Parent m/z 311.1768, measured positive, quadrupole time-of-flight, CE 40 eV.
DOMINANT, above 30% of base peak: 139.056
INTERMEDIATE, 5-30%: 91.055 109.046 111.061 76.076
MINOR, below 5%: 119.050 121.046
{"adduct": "[M+H]+", "neutral_mass": "310.1693", "candidate_formulas": "C16H23FN2O3 (+0.8 ppm), C10H24FN6O2P (+4.1 ppm), C15H28ClFO3 (-5.1 ppm), C16H26ClF3 (+6.5 ppm), C16H23F5 (-8.0 ppm); 25 CHNOPSFCl formulas within 10 ppm", "formula": "C16H23FN2O3", "fragments": "139.056 C8H8FO+; 111.061 C7H8F+; 109.046 C7H6F+; 91.055 C7H7+; 76.076 C3H10NO+", "smiles": "C1CC1COc1ccc(C(C)NC(=O)NC(C)CO)cc1F", "name": "1-{1-[4-(cyclopropylmethoxy)-3-fluorophenyl]ethyl}-3-(1-hydroxypropan-2-yl)urea"}
